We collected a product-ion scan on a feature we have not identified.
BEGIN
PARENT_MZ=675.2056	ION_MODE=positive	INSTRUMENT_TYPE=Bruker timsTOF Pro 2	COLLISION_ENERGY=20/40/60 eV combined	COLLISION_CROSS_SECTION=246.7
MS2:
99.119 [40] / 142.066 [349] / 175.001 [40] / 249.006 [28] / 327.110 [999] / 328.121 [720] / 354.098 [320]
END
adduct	[2M+Na]+
formula	C18H18N2O2S
smiles	N(Cc1cccc2cccnc12)S(=O)(=O)c1ccc(C)cc1C
